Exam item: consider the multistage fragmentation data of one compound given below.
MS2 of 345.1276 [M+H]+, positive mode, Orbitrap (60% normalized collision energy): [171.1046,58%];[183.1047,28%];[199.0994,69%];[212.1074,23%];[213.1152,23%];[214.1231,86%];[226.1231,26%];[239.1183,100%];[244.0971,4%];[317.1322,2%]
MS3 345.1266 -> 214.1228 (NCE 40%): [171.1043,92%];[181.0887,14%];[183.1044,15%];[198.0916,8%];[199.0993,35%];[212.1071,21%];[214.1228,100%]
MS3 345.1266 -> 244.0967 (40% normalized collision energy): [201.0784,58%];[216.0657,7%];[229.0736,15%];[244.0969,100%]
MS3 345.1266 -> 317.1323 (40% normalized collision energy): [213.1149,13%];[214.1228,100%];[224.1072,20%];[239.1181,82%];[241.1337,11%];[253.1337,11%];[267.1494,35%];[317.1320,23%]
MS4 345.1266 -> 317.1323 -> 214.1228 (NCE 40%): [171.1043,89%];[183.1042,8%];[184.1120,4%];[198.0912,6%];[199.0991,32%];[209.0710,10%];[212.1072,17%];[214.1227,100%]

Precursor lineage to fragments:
C18H21N2O3S+ -(CO)-> C17H21N2O2S+
1. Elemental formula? C18H20N2O3S
2. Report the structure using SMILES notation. COc1ccc2nc(C3CC3)cc(C(=O)N3CC[S+]([O-])CC3)c2c1
